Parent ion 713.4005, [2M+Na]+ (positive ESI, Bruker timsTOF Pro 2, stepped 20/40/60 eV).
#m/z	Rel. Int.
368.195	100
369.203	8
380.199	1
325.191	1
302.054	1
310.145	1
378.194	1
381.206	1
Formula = C19H27N3O3
Groups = amide; urea; benzene ring
Smiles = NC(=O)NC(Cc1ccccc1)C(=O)NC1CCOC2(CCCC2)C1
